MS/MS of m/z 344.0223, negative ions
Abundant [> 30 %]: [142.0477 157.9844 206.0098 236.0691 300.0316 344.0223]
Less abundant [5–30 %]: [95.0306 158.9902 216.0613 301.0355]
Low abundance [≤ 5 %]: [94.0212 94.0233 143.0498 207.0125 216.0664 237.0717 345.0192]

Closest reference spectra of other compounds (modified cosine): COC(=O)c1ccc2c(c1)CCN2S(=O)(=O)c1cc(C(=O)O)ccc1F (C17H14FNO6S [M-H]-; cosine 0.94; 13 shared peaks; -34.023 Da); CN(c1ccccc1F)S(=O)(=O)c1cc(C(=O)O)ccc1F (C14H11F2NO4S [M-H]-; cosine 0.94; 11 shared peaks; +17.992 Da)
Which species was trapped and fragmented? [M-H]-
Neutral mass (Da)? 345.0283
Which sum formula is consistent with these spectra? C14H10F3NO4S
Ion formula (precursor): C14H9F3NO4S-
Which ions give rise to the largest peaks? 300.0316 C13H9F3NO2S-; 206.0098 C7H6F2NO2S-; 157.9844 C6H3FO2S-
Substructures: carboxylic acid, aniline nitrogen, sulfonamide, benzene ring, aryl fluoride
Known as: 3-[(3,4-difluorophenyl)(methyl)sulfamoyl]-4-fluorobenzoic acid
Connectivity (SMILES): CN(c1ccc(F)c(F)c1)S(=O)(=O)c1cc(C(=O)O)ccc1F
Instrument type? Bruker timsTOF Pro 2
Energy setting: 20 eV
CCS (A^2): 170.4
